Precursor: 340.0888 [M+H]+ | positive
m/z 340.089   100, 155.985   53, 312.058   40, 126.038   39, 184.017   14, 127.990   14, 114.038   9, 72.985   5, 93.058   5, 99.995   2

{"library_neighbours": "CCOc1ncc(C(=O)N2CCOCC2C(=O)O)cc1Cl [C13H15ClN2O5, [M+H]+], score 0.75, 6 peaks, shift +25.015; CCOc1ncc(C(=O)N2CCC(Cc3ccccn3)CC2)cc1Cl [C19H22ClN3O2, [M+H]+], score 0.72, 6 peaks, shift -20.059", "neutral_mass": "339.0808", "candidate_formulas": "C9H13F3N7O2P (-1.5 ppm), C15H18ClN3O2S (+2.1 ppm), C13H23ClNO3PS (-2.8 ppm); 92 CHNOPSFCl formulas within 10 ppm", "formula": "C15H18ClN3O2S", "smiles": "CCOc1ncc(C(=O)N(C)Cc2cnc(CC)s2)cc1Cl", "instrument": "Bruker timsTOF Pro 2", "collision_energy": "20/40/60 eV combined", "ccs": "186.8"}
